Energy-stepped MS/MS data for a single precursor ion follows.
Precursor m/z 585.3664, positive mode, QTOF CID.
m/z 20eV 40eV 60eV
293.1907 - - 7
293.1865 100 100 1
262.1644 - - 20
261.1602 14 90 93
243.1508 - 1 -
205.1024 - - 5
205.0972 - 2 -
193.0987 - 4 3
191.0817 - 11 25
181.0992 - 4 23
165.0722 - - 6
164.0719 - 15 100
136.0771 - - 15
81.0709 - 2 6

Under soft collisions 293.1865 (C16H25N2O3+) leads; under hard collisions 164.0719 (C9H10NO2+) leads.
Precursor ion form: [2M+H]+
Product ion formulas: 293.1865 C16H25N2O3+; 261.1602 C15H21N2O2+; 191.0817 C10H11N2O2+; 164.0719 C9H10NO2+; 136.0771 C8H10NO+
Predicted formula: C16H24N2O3
Structure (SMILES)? N(CC(C)(OC)C1CC1)C(=O)c1cc(O)nc(C(C)C)c1
